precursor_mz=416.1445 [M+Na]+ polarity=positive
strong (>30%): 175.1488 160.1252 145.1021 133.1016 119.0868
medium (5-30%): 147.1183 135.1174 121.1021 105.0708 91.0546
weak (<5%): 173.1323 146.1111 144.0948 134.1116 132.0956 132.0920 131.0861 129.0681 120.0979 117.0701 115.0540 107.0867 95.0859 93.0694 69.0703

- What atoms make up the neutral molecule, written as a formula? C19H27N3O2S2
- Notable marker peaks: 91.0546 = benzyl/tropylium
- Give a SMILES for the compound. Cc1cc(C(C)(C)C)cc(C)c1CS(=O)(=O)c1nnc(N2CCCC2)s1
- Which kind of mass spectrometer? Bruker timsTOF Pro 2
- Energy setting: 60 eV
- CCS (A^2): 198.5
